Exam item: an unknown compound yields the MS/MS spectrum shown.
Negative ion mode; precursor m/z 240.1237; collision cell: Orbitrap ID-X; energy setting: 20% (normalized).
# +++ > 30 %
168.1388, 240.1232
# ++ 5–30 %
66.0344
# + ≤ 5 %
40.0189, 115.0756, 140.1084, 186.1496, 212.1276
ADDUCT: [M-H]-
FORMULA: C12H19NO4
SMILES: CCC(C)(C)C(=O)C(=O)N1CCCC1C(=O)O
